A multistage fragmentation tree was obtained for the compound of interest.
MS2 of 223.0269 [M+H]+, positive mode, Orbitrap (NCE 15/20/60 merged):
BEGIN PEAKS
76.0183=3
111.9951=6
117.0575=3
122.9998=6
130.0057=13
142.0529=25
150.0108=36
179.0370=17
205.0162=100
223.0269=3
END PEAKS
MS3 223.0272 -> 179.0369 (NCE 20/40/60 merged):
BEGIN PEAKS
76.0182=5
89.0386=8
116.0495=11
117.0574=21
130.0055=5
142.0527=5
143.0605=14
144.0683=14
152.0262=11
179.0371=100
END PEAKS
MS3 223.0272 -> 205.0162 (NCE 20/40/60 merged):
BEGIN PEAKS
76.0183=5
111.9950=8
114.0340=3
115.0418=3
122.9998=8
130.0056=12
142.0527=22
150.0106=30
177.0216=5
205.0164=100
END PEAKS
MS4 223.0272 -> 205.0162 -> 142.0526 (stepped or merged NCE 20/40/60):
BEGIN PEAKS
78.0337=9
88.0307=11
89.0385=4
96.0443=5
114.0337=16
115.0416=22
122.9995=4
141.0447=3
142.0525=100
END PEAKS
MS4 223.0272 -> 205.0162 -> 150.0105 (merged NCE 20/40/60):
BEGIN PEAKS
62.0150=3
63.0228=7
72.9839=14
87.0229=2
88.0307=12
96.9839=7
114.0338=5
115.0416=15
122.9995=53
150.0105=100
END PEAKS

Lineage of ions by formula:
C10H8ClN2O2+ -(CO2)-> C9H8ClN2+
C10H8ClN2O2+ -(H2O)-> C10H6ClN2O+ -(CClO)-> C9H6N2+
C10H8ClN2O2+ -(H2O)-> C10H6ClN2O+ -(C2HNO)-> C8H5ClN+
FORMULA	C10H7ClN2O2
SMILES	O=C(O)c1cccn1-c1ncccc1Cl
